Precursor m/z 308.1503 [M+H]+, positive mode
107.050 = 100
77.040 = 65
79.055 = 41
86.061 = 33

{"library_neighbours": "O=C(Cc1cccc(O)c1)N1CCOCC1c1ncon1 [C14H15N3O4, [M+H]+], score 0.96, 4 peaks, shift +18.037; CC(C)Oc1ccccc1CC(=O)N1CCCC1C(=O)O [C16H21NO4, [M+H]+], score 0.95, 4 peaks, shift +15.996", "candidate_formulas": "C9H21N7O3S (+1.2 ppm), C9H19ClFN9 (-1.9 ppm), C16H21NO5 (+3.4 ppm), C17H22FNOS (+7.8 ppm); 23 CHNOPSFCl formulas within 10 ppm", "formula": "C16H21NO5", "fragments": "107.050 C7H7O+, 86.061 C4H8NO+, 79.055 C6H7+, 77.040 C6H5+", "rdbe": "7", "smiles": "CC(C)Oc1ccccc1CC(=O)N1CCOC(C(=O)O)C1", "instrument": "Bruker timsTOF Pro 2", "collision_energy": "60 eV", "ccs": "169.3"}
